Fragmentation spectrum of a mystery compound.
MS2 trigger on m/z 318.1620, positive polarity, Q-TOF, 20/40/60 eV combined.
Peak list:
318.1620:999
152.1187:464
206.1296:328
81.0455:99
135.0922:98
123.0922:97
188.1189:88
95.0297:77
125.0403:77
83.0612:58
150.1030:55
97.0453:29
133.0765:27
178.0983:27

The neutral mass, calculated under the [M+H]+ assumption, is 318.1620 - 1.0073 = 317.1547 Da.
Taking C17H20FN3O2 from the 31 candidates at 10 ppm (+2.4 ppm error, RDBE 9).
Interpreting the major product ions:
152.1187 C8H14N3+, loss of C9H7FO2
150.1030 C8H12N3+, loss of C9H9FO2
135.0922 C8H11N2+, loss of C9H10FNO2
125.0403 C7H6FO+, loss of C10H15N3O
123.0922 C7H11N2+, loss of C10H10FNO2
95.0297 C6H4F+, loss of C11H17N3O2
83.0612 C4H7N2+, loss of C13H14FNO2
Structural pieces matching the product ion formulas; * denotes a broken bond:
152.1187 *N1CCCC(c2ccn[nH]2)C1
150.1030 *N1CCCC(c2ccn[nH]2)C1
135.0922 *CCCC(C*)c1ccn[nH]1
125.0403 *COc1cccc(F)c1
With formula C17H20FN3O2, the structure that explains the spectrum is O=C(CCOc1cccc(F)c1)N1CCCC(c2ccn[nH]2)C1.
